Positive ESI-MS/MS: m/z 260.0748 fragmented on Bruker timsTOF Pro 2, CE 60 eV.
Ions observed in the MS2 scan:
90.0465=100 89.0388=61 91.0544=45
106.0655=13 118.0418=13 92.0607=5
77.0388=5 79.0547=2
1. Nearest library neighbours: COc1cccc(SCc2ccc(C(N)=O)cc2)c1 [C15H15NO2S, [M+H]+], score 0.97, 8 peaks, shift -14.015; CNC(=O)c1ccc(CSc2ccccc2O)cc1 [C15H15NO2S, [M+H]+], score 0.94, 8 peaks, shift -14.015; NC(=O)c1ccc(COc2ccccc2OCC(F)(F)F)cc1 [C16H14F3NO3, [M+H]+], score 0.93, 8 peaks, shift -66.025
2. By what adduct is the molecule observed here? [M+H]+
3. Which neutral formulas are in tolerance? C14H13NO2S (+3.2 ppm), C11H12ClF2N3 (-4.9 ppm), C7H10FN7OS (+9.1 ppm), C11H17NO2S2 (-9.8 ppm); 24 CHNOPSFCl formulas within 10 ppm
4. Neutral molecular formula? C14H13NO2S
5. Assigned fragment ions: 118.0418 C8H6O+, 106.0655 C7H8N+, 91.0544 C7H7+, 90.0465 C7H6+, 89.0388 C7H5+
6. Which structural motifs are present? amide; phenol; thioether; benzene ring
7. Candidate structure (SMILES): NC(=O)c1ccc(CSc2ccc(O)cc2)cc1
8. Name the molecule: 4-{[(4-hydroxyphenyl)sulfanyl]methyl}benzamide
